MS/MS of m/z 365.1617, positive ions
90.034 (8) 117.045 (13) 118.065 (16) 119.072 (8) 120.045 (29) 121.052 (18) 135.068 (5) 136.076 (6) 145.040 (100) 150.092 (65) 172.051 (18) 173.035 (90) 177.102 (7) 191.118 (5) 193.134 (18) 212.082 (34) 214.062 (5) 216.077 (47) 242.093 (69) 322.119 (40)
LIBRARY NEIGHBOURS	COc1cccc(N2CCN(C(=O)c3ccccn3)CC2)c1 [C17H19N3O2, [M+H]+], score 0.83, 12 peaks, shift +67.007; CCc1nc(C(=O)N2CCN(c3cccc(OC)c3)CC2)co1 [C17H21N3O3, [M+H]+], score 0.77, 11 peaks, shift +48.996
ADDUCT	[M+H]+
CANDIDATE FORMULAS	C20H20N4O3 (+2.4 ppm), C10H18F2N10O3 (+3.5 ppm), C8H20F4N10S (+4.1 ppm), C13H25FN6OS2 (+7.9 ppm); 81 CHNOPSFCl formulas within 10 ppm
FORMULA	C20H20N4O3
FRAGMENTS	242.093 C13H12N3O2+, 216.077 C11H10N3O2+, 173.035 C9H5N2O2+, 150.092 C9H12NO+, 145.040 C8H5N2O+
GROUPS	amide; methoxy; aniline nitrogen; benzene ring; piperazine
SMILES	COc1ccccc1N1CCN(C(=O)c2n[nH]c(=O)c3ccccc23)CC1
INSTRUMENT	Bruker timsTOF Pro 2
COLLISION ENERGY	40 eV
CCS	192.8
